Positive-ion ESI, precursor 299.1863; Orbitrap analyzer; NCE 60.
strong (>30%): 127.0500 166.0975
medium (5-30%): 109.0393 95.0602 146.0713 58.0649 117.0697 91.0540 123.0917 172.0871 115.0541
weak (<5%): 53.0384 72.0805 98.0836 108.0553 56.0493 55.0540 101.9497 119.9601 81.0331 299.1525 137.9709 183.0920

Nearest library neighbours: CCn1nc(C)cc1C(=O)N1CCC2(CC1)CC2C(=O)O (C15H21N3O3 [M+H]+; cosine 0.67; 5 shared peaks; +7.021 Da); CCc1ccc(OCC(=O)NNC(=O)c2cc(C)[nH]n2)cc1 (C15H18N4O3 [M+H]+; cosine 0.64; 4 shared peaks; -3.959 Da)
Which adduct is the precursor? [M+H]+
Which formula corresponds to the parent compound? C17H22N4O
Which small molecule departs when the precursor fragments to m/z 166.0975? C9H11N
Which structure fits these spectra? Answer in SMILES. C1CN(C)C(Cc2ccccc2)CN1C(=O)c1cc(C)[nH]n1
